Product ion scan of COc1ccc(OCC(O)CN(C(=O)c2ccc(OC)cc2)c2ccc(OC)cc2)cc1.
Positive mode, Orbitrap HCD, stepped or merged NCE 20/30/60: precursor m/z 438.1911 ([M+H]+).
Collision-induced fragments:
(135.0439 100)
(163.0754 17)
(286.1438 6)
(125.0593 6)
(95.0488 6)
(136.0756 5)
(162.0914 3)
(315.1226 2)
(314.1386 2)
